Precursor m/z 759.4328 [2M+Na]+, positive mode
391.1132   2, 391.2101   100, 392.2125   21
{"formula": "C21H28N4O2", "instrument": "Bruker timsTOF Pro 2", "collision_energy": "60 eV", "ccs": "281.6"}
